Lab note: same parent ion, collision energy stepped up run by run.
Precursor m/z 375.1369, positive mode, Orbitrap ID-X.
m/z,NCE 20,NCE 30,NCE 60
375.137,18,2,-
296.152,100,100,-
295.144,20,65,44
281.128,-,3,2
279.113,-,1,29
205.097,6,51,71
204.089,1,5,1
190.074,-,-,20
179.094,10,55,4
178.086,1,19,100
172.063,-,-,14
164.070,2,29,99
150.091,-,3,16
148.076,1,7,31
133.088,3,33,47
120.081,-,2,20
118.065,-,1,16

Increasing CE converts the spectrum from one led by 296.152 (C18H20N2O2+) to one led by 178.086 (C10H12NO2+).
ADDUCT	[M+H]+
FORMULA	C19H22N2O4S
SMILES	COc1ccc(C2=NN(S(C)(=O)=O)C(c3cccc(C)c3)C2)cc1OC
